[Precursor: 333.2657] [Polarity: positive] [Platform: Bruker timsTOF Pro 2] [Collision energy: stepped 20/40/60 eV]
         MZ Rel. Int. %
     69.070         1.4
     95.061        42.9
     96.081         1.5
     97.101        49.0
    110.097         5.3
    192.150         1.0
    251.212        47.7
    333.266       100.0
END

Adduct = [M+H]+
Formula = C19H32N4O
Smiles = CCC1(C(=O)NCCC2CCN(Cc3nccn3C)C2)CCCC1
Name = 1-ethyl-N-(2-{1-[(1-methyl-1H-imidazol-2-yl)methyl]pyrrolidin-3-yl}ethyl)cyclopentane-1-carboxamide
